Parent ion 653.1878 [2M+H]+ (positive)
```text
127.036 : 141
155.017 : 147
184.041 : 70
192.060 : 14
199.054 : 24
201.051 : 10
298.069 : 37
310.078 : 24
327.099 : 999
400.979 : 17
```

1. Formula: C15H16F2N2O2S
2. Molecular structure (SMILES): CNS(=O)(=O)c1cccc(CNCc2c(F)cccc2F)c1
3. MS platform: Bruker timsTOF Pro 2
4. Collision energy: 40 eV
5. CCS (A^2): 227.6
